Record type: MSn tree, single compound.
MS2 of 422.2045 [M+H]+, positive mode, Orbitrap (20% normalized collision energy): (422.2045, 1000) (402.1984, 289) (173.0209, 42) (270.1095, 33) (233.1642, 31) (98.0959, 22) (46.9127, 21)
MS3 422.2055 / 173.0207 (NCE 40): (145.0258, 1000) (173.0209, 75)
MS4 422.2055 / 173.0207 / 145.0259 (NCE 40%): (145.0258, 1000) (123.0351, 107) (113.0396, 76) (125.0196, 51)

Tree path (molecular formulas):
C22H27F3N3O2+, minus C14H23N3O gives C8H4F3O+, minus CO gives C7H4F3+
1. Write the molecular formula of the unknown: C22H26F3N3O2
2. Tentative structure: CC(C)(C)c1ccc(=O)n(CC2CCN(C(=O)c3ccccc3C(F)(F)F)CC2)n1
